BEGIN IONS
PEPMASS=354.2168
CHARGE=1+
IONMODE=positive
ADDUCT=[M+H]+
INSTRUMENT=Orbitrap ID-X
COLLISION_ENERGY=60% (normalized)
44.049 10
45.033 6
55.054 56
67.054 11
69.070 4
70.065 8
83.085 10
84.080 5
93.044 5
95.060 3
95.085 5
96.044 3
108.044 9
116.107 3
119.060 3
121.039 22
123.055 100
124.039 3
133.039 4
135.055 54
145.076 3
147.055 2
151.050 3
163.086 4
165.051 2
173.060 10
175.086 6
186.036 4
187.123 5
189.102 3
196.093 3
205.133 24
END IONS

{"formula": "C21H27N3O2", "rdbe": "10", "smiles": "CCC(CC)(CO)CNc1ncccc1C(=O)N1CCc2ccccc21"}
